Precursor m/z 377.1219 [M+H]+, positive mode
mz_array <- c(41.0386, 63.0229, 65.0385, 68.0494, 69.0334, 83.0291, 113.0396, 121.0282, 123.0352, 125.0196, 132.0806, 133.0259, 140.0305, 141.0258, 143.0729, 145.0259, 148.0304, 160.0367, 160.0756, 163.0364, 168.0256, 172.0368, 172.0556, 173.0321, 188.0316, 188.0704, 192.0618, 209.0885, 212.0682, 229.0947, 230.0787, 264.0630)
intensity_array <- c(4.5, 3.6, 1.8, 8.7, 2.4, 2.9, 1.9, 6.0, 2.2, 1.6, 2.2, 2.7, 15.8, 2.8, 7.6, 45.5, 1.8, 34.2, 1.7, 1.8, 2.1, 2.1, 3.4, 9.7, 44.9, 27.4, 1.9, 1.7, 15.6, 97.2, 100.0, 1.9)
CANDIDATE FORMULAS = C18H15F3N4O2 (-0.2 ppm), C23H18ClFN2 (+1.0 ppm), C13H16ClF3N8 (+2.0 ppm), C14H17N8O3P (-4.0 ppm), C15H17ClN8O2 (-4.5 ppm); 66 CHNOPSFCl formulas within 5 ppm
FORMULA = C18H15F3N4O2
FRAGMENTS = 230.0787 C11H11F3NO+; 188.0316 C8H5F3NO+; 160.0367 C7H5F3N+; 145.0259 C7H4F3+; 140.0305 C7H4F2N+
GROUPS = amide; benzene ring; trifluoromethyl
SMILES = c1cccc2nnn(CCCC(=O)Nc3ccc(C(F)(F)F)cc3)c(=O)c12
INSTRUMENT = Orbitrap ID-X, MSn scans merged into one pseudo-MS2
COLLISION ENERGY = NCE 15/20/40/60 merged
